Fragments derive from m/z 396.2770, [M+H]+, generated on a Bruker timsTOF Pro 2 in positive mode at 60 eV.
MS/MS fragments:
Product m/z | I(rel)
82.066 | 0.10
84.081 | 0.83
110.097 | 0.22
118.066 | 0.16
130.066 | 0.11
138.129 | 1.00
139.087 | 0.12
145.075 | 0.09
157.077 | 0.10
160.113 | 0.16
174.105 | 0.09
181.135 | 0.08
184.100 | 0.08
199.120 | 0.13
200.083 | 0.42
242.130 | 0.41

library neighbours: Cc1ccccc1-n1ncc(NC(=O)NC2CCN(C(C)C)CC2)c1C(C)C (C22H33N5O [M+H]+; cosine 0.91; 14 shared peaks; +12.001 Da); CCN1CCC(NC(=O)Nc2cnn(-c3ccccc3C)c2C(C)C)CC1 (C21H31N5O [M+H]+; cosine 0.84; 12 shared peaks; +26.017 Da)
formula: C23H33N5O
precursor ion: C23H34N5O+
fragments: 200.083 C11H10N3O+; 138.129 C9H16N+; 84.081 C5H10N+
name: 1-[1-(cyclopropylmethyl)piperidin-4-yl]-3-[1-(2-methylphenyl)-5-(propan-2-yl)-1H-pyrazol-4-yl]urea
smiles: Cc1ccccc1-n1ncc(NC(=O)NC2CCN(CC3CC3)CC2)c1C(C)C
